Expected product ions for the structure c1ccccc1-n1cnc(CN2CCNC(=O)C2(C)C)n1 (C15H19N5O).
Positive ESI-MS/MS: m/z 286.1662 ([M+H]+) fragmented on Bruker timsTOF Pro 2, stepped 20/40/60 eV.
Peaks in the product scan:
286.1668 [125](C15H20N5O+) 268.1567 [38](C15H18N5+) 258.1726 [999](C14H20N5+) 215.1294 [47](C12H15N4+) 201.1142 [459](C11H13N4+) 158.0720 [542](C9H8N3+) 131.0608 [86] 113.1078 [52](C6H13N2+) 112.0763 [56](C6H10NO+) 103.0547 [673] 77.0395 [165](C6H5+)
Ion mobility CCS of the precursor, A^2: 171.0
